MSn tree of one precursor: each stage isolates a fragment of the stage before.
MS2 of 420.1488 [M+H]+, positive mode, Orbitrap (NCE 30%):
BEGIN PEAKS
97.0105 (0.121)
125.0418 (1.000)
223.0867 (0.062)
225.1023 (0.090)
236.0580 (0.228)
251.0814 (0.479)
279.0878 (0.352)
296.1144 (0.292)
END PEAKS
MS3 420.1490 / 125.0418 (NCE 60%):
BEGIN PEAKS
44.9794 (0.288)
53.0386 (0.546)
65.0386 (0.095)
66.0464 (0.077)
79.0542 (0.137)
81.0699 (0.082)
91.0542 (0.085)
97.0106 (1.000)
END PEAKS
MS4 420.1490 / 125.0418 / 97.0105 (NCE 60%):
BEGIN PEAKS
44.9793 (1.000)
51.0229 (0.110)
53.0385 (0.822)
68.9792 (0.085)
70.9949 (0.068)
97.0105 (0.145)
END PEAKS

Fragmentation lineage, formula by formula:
C22H22N5O2S+, minus C15H13N5O2 gives C7H9S+, minus C2H4 gives C5H5S+
1. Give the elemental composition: C22H21N5O2S
2. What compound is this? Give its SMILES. CCC(NC(=O)c1nnn(-c2ccccc2OC)c1-c1ccccn1)c1cccs1
